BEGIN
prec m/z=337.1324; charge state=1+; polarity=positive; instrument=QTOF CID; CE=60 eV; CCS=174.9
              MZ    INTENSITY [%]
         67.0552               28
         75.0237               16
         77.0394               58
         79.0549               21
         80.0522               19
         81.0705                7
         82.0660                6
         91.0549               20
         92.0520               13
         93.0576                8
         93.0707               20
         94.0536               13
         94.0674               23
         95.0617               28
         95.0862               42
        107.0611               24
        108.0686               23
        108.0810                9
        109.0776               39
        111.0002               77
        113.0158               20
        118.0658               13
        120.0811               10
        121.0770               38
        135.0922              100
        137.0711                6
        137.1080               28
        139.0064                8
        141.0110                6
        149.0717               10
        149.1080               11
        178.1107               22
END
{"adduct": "[M+H]+", "formula": "C17H21ClN2O3", "smiles": "COCCC1(c2noc(COc3ccccc3Cl)n2)CCCC1"}
